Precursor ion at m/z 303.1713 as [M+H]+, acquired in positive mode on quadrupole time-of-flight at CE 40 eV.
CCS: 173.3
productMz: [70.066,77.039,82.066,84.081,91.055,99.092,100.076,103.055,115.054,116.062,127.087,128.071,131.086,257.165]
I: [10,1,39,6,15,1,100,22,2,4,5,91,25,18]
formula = C17H22N2O3
rdbe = 8
smiles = O=C(CN1CCCC1C(=O)O)NCC1(c2ccccc2)CC1
